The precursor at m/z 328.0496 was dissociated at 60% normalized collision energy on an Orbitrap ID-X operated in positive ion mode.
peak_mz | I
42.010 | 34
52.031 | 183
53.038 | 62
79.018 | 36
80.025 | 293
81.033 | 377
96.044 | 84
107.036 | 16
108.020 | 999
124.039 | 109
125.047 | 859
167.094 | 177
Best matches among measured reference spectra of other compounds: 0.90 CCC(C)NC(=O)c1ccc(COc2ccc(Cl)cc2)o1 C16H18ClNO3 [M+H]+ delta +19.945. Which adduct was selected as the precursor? [M+H]+. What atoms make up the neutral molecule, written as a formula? C15H15Cl2NO3. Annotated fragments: 167.094 C9H13NO2+; 125.047 C6H7NO2+; 124.039 C6H6NO2+; 81.033 C5H5O+; 52.031 C4H4+. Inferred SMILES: c1cc(COc2cc(Cl)ccc2Cl)oc1C(=O)NC(C)C.
